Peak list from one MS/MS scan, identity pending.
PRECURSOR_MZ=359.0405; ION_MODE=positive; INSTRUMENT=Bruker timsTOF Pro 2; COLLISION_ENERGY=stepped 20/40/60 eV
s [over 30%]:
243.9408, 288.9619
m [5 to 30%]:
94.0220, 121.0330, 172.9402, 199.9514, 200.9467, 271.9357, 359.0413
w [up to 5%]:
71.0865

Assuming [M+H]+, subtracting the adduct gives 359.0405 - 1.0073 = 358.0332 Da for the neutral.
Allowing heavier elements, C14H16BrFN2O3 fits at +1.1 ppm (RDBE 7).
Annotated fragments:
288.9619 C9H7BrFN2O3+, loss of C5H10
271.9357 C9H4BrFNO3+, loss of C5H13N
243.9408 C8H4BrFNO2+, loss of C6H13NO
199.9514 C7H4BrFN+, loss of C7H13NO3
121.0330 C7H4FN+, loss of C7H13BrNO3
71.0865 C5H11+, loss of C9H6BrFN2O3
Fragment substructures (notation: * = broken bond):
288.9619 *NC(=O)Cn1c(=O)oc2cc(Br)c(F)cc21
271.9357 *C(=O)Cn1c(=O)oc2cc(Br)c(F)cc21
243.9408 *Cn1c(=O)oc2cc(Br)c(F)cc21
71.0865 *C(C)C(C)C
So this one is 2-(6-bromo-5-fluoro-2-oxo-2,3-dihydro-1,3-benzoxazol-3-yl)-N-(3-methylbutan-2-yl)acetamide, C14H16BrFN2O3, with SMILES CC(C)C(C)NC(=O)Cn1c(=O)oc2cc(Br)c(F)cc21.
Stereo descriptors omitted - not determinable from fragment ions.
